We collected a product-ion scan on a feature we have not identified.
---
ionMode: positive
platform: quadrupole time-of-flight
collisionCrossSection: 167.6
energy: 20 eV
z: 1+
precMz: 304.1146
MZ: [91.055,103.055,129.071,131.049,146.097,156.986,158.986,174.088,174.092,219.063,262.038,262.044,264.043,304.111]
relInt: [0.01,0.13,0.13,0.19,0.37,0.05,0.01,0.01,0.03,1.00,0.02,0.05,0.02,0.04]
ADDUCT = [M+H]+
PRECURSOR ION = C17H16F2NO2+
FRAGMENTS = 219.063 C13H9F2O+; 131.049 C9H7O+
FORMULA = C17H15F2NO2
RDBE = 10
SMILES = O=C(NC1CC1)C(Oc1ccc(F)c(F)c1)c1ccccc1
NAME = N-cyclopropyl-2-(3,4-difluorophenoxy)-2-phenylacetamide
